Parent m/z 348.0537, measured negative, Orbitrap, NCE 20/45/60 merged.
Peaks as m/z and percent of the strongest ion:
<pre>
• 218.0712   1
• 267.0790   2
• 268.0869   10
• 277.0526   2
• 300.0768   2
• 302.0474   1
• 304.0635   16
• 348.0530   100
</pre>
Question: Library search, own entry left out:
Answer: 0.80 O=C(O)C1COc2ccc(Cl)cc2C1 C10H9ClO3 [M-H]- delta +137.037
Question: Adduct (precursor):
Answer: [M-H]-
Question: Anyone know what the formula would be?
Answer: C19H12ClN3O2
Question: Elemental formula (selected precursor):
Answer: C19H11ClN3O2-
Question: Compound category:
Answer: Diazanaphthalenes / Naphthyridines
Question: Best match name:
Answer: Silmitasertib
Question: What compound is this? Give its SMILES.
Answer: O=C(O)c1ccc2c(c1)nc(Nc1cccc(Cl)c1)c1ccncc12
